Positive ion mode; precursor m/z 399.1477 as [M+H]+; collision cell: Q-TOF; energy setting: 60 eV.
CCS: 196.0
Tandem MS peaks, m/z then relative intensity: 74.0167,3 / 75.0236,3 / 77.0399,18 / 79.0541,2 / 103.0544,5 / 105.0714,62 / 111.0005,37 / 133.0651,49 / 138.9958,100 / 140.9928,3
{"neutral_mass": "398.1397", "precursor_ion": "C22H24ClN2O3+", "fragments": "138.9958 C7H4ClO+, 133.0651 C9H9O+, 105.0714 C8H9+", "diagnostic_ions": "77.0399 = phenyl", "formula": "C22H23ClN2O3", "rdbe": "12", "groups": "amide, benzene ring, piperazine, aryl chloride", "name": "1-[4-(4-chlorobenzoyl)piperazin-1-yl]-2-(3,4-dihydro-2H-1-benzopyran-4-yl)ethan-1-one", "smiles": "O=C(CC1CCOc2ccccc21)N1CCN(C(=O)c2ccc(Cl)cc2)CC1"}
